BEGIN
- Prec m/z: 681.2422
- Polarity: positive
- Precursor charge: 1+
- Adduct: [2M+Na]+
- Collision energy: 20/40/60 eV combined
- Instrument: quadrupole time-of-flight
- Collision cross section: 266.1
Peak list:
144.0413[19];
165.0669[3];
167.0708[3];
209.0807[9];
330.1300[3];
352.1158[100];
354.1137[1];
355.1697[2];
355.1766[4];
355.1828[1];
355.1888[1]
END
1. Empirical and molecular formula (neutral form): C18H19NO5
2. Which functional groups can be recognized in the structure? carboxylic acid, amide, methoxy, benzene ring
3. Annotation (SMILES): COc1ccc(C(CC(=O)O)NC(=O)c2ccccc2)cc1OC
